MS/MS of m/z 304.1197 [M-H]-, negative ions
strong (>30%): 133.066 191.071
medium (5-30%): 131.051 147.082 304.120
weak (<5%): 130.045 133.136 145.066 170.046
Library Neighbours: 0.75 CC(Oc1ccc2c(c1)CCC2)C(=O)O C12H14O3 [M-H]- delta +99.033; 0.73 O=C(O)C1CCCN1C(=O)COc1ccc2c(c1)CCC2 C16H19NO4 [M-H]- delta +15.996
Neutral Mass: 305.1263
Formula: C16H19NO5
Precursor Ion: C16H18NO5-
Fragments: 191.071 C11H11O3-; 147.082 C10H11O-; 133.066 C9H9O-; 131.051 C9H7O-; 130.045 C9H6O-
Smiles: O=C(O)C1COCCN1C(=O)COc1ccc2c(c1)CCC2
Instrument: Bruker timsTOF Pro 2
Collision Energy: 20/40/60 eV combined
Ccs: 177.0
